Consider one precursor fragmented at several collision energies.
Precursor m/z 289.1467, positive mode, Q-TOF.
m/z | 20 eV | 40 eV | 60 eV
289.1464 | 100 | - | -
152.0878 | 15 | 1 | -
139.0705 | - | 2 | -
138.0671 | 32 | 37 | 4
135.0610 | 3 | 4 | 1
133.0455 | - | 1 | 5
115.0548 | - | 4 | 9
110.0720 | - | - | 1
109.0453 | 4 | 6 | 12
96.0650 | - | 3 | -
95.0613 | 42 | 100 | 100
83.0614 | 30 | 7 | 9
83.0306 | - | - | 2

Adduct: [M+H]+
Fragments: 152.0878 C9H11FN+; 138.0671 C6H8N3O+; 109.0453 C7H6F+; 83.0614 C4H7N2+
Formula: C15H17FN4O
Smiles: Cn1cc(CNC(=O)NC2CC2c2ccc(F)cc2)cn1
